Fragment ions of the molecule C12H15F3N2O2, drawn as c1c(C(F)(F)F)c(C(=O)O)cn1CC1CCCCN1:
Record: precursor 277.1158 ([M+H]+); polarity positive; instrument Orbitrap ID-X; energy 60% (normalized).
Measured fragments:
m/z (Th);Abund
84.0804;100
98.0960;55
44.0493;29
56.0492;17
154.0294;9
55.0540;7
81.0695;5
69.0696;5
126.0346;3
130.0462;2
42.0337;2
79.0539;2
70.0648;2
